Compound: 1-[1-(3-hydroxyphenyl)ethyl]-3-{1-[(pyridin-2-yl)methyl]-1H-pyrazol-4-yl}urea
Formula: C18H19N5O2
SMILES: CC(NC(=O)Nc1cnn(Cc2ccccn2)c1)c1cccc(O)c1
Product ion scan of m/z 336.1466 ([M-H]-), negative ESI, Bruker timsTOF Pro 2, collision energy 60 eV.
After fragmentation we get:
HIGH (above 30% of base peak): 119.0504 [C8H7O-]. MID (5-30%): 81.0330 / 93.0346 [C6H5O-] / 136.0758 [C8H10NO-]. LOW (below 5%): 120.0465 [C7H6NO-].
